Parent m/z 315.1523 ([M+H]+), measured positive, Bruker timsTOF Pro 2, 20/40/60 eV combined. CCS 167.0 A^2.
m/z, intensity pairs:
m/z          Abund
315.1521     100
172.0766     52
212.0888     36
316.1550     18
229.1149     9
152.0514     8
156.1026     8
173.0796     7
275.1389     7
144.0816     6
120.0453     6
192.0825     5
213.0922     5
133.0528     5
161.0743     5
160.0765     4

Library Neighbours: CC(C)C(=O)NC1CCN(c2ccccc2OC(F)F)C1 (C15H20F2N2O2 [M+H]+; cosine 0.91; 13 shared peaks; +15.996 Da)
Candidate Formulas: C15H20F2N2O3 (+2.6 ppm), C20H23ClO (+4.1 ppm), C10H21ClF2N6O (+5.3 ppm), C15H23ClF4 (+8.2 ppm), C14H22N2O6 (-8.8 ppm); 39 CHNOPSFCl formulas within 10 ppm
Formula: C15H20F2N2O3
Precursor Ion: C15H21F2N2O3+
Fragments: 275.1389 C15H19N2O3+; 229.1149 C11H15F2N2O+; 212.0888 C11H12F2NO+; 156.1026 C8H14NO2+
Smiles: COCCC(=O)NC1CCN(c2ccccc2OC(F)F)C1
